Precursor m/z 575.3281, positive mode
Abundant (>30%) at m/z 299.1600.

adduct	[2M+Na]+
formula	C13H20N6O
fragments	299.1600 C13H20N6NaO+
instrument	Bruker timsTOF Pro 2
collision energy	40 eV
ccs	266.9
